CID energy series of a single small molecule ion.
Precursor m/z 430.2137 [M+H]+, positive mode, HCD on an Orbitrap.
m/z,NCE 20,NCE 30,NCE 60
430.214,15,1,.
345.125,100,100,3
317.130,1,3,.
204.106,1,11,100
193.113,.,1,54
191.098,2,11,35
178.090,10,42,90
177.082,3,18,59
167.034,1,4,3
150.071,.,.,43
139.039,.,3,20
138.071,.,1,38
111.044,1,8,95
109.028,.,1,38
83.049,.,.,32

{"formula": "C23H28FN3O4", "smiles": "O=C(COc1coc(CN2CCN(c3ccccc3F)CC2)cc1=O)NC1CCCC1"}
